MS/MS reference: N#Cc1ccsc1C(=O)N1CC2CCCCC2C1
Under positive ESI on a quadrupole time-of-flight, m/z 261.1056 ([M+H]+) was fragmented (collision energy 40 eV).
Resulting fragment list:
up to 5% | 109.102,81.070
5 to 30% | 137.989,261.106,67.055,165.012
over 30% | 135.986
Ion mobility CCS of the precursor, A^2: 158.5
